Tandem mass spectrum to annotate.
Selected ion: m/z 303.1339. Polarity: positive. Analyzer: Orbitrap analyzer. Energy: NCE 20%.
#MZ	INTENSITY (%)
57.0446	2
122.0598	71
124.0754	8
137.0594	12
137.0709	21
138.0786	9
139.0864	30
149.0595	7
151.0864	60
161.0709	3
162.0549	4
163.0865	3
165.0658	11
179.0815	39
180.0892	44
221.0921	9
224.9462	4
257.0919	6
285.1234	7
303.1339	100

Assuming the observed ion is [M+H]+, M is 303.1339 - 1.0073 = 302.1266 Da.
20 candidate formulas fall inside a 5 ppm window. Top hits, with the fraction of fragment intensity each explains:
C16H18N2O4 -0.1 ppm, 99%
C9H18N8O2S -2.4 ppm, 97%
C11H19ClN6O2 +2.7 ppm, 95%
C10H19N6O3P +3.3 ppm, 97%
C9H15FN8O3 +5.0 ppm, 97%
Fragment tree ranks C16H18N2O4 first (-0.1 ppm, RDBE 9).
Main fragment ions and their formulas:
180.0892 C9H12N2O2+, loss of C7H7O2
179.0815 C9H11N2O2+, loss of C7H8O2
151.0864 C8H11N2O+, loss of C8H8O3
139.0864 C7H11N2O+, loss of C9H8O3
122.0598 C7H8NO+, loss of C9H11NO3
Here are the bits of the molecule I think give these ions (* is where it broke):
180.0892 *CC(=O)NN=C(C)c1ccc(C)o1
179.0815 *CC(=O)NN=C(C)c1ccc(C)o1
139.0864 *NN=C(C)c1ccc(C)o1
122.0598 *N=C(C)c1ccc(C)o1
Final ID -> COc1ccc(OCC(=O)NN=C(C)c2ccc(C)o2)cc1 | C16H18N2O4
